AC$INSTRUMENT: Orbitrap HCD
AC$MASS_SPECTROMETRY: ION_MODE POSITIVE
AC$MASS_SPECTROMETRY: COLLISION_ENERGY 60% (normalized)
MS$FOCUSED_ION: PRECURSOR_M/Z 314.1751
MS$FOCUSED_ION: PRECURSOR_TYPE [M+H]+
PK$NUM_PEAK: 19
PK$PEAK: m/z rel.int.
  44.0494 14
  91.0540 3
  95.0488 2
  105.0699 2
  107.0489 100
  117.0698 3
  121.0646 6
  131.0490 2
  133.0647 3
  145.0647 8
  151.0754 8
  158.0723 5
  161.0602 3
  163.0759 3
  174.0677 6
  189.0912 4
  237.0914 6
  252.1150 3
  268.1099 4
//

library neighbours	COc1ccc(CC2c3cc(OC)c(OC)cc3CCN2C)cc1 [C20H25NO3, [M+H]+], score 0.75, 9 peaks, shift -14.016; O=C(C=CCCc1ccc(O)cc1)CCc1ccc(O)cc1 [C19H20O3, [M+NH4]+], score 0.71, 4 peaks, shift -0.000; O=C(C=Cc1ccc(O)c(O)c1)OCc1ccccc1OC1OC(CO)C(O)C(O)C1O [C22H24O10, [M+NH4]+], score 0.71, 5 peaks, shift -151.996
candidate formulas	C19H23NO3 (+0.1 ppm), C17H25F2NS (+0.8 ppm), C11H27N3O5S (+2.2 ppm), C12H29ClN3O2P (-2.5 ppm), C14H23F4NO2 (+4.3 ppm); 14 CHNOPSFCl formulas within 5 ppm
formula	C19H23NO3
fragments	145.0647 C10H9O+, 107.0489 C7H7O+, 44.0494 C2H6N+
class	Organoheterocyclic compounds > Isoquinolines and derivatives > Benzylisoquinolines
smiles	COc1cc2c(cc1OC)C(Cc1ccc(O)cc1)N(C)CC2
name	Armepavine
reported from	Nelumbo nucifera, Berberis integerrima, Berberis turcomanica, Nelumbo lutea and others
